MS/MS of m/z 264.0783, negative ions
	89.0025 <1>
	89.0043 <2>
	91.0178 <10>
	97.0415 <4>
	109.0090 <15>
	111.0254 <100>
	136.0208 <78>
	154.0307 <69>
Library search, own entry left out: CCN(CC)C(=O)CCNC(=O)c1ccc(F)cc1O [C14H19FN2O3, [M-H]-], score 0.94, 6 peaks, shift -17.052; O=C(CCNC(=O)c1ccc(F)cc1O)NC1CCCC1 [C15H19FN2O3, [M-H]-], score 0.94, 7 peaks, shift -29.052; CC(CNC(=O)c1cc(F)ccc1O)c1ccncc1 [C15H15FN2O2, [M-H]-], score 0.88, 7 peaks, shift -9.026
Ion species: [M-H]-
Determine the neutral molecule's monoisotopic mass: 265.0863
Formula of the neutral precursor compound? C12H12FN3O3
What's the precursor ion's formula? C12H11FN3O3-
Exercise: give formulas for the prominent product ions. 154.0307 C7H5FNO2-; 136.0208 C7H3FNO-; 111.0254 C6H4FO-; 109.0090 C6H2FO-; 91.0178 C6H3O-
Anyone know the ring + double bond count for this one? 8
Annotated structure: Cc1noc(CCNC(=O)c2cc(F)ccc2O)n1
MS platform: Bruker timsTOF Pro 2
Energy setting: 40 eV
Collision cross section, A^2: 160.9
